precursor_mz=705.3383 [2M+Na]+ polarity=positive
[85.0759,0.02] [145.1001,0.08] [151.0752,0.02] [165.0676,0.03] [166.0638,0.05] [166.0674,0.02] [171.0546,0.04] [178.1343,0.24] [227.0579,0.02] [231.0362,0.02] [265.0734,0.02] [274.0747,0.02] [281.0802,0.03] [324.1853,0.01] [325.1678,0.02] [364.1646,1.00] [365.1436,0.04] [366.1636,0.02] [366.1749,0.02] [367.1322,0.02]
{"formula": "C19H23N3O3", "fragments": "171.0546 C10H7N2O+, 166.0638 C10H9NNa+", "smiles": "O=C(c1ccc(-n2cccn2)cc1)N1CCOCC1C1CCCC1O", "instrument": "Bruker timsTOF Pro 2", "collision_energy": "60 eV", "ccs": "265.2"}
